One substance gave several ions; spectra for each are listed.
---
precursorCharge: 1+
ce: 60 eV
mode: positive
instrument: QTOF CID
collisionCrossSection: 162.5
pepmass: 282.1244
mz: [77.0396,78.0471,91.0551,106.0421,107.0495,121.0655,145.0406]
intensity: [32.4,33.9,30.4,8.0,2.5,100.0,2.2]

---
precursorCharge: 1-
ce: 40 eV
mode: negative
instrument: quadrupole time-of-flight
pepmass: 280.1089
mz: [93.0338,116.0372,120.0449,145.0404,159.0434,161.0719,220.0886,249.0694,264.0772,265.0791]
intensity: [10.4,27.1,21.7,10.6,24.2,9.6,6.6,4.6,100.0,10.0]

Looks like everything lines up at 281.1171 from 282.1244 as [M+H]+, 281.1162 from 280.1089 as [M-H]- neutral.
Give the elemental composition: C16H15N3O2
Key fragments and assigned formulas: from the [M-H]- precursor, 264.0772 C15H10N3O2-, 145.0404 C8H5N2O-, 120.0449 C7H6NO-, 116.0372 C7H4N2-, 93.0338 C6H5O-
Molecular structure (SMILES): COc1ccc(CNc2nc3ccccc3c(=O)[nH]2)cc1
